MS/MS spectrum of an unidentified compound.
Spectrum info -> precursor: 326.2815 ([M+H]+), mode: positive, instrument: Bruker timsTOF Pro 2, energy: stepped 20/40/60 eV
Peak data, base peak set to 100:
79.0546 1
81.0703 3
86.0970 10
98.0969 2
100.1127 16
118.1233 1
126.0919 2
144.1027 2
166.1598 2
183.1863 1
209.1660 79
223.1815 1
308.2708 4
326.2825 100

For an [M+H]+ ion, the uncharged species has mass 326.2815 - 1.0073 = 325.2742 Da.
Candidates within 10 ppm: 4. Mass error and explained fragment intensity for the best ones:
C18H35N3O2 +4.0 ppm, 100%
C23H35N -8.4 ppm, 27%
C11H32FN9O +8.7 ppm, 88%
A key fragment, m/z 144.1027, matches C7H14NO2+ derived from C18H35N3O2 and has no counterpart in C11H32FN9O.
Since C18H35N3O2 explains more fragment intensity than any rival, it was chosen (+4.0 ppm, RDBE 3).
Assign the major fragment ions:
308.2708 C18H34N3O+, loss of water (H2O)
209.1660 C12H21N2O+, loss of C6H15NO
100.1127 C6H14N+, loss of C12H22N2O2
86.0970 C5H12N+, loss of C13H24N2O2
81.0703 C6H9+, loss of C12H27N3O2
Output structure CCN(CC(C)(C)O)C(=O)NC1CCC(N2CCCCC2)CC1, formula C18H35N3O2.
